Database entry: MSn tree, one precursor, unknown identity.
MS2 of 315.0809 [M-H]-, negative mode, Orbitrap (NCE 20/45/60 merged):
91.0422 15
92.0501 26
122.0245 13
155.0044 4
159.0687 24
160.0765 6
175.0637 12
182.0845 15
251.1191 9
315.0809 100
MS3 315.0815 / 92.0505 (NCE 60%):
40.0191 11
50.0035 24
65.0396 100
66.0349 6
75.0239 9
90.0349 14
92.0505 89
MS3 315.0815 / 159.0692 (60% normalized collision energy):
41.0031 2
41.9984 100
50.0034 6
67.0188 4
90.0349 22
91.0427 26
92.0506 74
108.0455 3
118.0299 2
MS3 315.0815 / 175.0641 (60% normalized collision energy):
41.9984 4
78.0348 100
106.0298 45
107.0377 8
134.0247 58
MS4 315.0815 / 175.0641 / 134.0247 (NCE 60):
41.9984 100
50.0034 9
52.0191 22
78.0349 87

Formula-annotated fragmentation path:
C16H15N2O3S-, minus C10H9NO3S gives C6H6N-
C16H15N2O3S-, minus C6H6NO2S gives C10H9NO-
formula: C16H16N2O3S
smiles: O=C(Nc1ccc(S(=O)(=O)Nc2ccccc2)cc1)C1CC1
name: N-[4-(anilinosulfonyl)phenyl]cyclopropanecarboxamide
